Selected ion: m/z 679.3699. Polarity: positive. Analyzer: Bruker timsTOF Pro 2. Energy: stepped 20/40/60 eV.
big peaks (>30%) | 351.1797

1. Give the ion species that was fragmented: [2M+H]+
2. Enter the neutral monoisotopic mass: 339.1808
3. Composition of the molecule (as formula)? C17H21N7O
